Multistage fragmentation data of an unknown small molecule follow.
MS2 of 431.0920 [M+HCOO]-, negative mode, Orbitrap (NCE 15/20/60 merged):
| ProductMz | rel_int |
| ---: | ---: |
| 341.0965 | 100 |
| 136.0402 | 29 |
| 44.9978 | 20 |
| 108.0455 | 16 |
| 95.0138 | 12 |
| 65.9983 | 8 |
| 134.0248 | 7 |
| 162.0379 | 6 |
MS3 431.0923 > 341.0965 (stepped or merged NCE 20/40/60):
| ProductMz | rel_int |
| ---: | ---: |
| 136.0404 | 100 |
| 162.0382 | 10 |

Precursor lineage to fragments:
C20H19N2O7S- -(C2H2O4)-> C18H17N2O3S-
- Candidate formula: C19H18N2O5S
- In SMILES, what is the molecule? CSc1ccccc1C(=O)NCC1CN(c2ccc3c(c2)OCO3)C(=O)O1
